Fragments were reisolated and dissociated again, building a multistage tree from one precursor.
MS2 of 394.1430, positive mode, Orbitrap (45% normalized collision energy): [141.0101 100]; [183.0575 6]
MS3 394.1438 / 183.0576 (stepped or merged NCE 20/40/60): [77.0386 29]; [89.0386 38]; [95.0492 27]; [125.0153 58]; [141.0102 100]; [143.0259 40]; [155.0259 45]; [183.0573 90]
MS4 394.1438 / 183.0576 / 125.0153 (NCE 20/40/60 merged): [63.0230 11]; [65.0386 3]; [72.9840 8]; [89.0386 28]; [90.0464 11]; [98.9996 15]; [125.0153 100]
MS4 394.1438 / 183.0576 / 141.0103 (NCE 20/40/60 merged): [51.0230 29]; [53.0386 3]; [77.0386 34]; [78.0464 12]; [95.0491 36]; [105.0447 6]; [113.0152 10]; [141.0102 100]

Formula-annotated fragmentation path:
C21H21ClN5O+, minus C11H9N5 gives C10H12ClO+, minus C3H6O gives C7H6Cl+
C21H21ClN5O+, minus C11H9N5 gives C10H12ClO+, minus C3H6 gives C7H6ClO+
{"adduct": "[M+H]+", "formula": "C21H20ClN5O", "smiles": "n1cnc2nc(-c3ccccc3)cc(NCc3ccc(Cl)cc3OC(C)C)n12"}
